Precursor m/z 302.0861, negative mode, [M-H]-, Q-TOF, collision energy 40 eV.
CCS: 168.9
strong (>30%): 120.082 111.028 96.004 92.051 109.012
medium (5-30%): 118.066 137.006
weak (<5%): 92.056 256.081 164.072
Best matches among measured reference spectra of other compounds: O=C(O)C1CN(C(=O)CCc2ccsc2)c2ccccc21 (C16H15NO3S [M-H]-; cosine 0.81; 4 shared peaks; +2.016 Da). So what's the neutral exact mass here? 303.0929. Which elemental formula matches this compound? C16H17NO3S. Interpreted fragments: 120.082 C8H10N-; 111.028 C6H7S-; 96.004 C5H4S-. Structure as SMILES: c1(NC(=O)CCc2ccsc2)ccc(CCC(=O)O)cc1. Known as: 3-{4-[3-(thiophen-3-yl)propanamido]phenyl}propanoic acid.
